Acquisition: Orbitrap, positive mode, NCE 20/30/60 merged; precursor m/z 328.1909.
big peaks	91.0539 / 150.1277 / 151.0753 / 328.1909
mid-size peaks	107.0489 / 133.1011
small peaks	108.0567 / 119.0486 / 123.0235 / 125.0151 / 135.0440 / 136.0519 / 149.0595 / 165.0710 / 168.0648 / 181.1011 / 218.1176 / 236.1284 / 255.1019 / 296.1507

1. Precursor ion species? [M+H]+
2. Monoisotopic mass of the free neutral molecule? 327.1834
3. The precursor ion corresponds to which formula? C20H26NO3+
4. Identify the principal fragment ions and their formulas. 151.0753 C9H11O2+, 150.1277 C10H16N+, 91.0539 C7H7+
5. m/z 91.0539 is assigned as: C7H7+
6. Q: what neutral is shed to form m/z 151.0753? C11H15NO
7. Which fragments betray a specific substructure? 107.0489 = hydroxybenzyl; 91.0539 = benzyl/tropylium
8. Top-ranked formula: C20H25NO3
9. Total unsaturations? 9
10. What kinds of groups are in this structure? amide, methoxy, benzene ring
11. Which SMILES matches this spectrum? COc1ccc(CC(=O)NCCCCc2ccccc2)cc1OC
